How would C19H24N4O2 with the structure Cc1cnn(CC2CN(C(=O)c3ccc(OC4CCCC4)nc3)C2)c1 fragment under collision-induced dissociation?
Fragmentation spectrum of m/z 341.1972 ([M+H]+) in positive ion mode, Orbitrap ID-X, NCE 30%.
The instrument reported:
341.197 (143) (C19H25N4O2+);
273.135 (1000) (C14H17N4O2+);
191.081 (135) (C10H11N2O2+);
153.102 (303);
152.118 (54) (C8H14N3+);
135.092 (68) (C8H11N2+);
123.091 (23) (C7H11N2+);
122.024 (63) (C6H4NO2+)
